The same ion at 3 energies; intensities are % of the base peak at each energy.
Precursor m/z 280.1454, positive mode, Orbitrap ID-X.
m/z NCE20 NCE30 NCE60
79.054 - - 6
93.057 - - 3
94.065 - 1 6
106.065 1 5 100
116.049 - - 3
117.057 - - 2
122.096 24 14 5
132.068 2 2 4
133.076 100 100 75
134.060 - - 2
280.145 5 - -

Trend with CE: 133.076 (C8H9N2+) dominant early, 106.065 (C7H8N+) dominant late.
- Adduct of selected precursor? [M+H]+
- Can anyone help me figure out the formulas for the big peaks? 133.076 C8H9N2+; 122.096 C8H12N+; 106.065 C7H8N+
- What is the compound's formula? C17H17N3O
- Proposed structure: CCc1ccc(NC(=O)Nc2c[nH]c3ccccc23)cc1
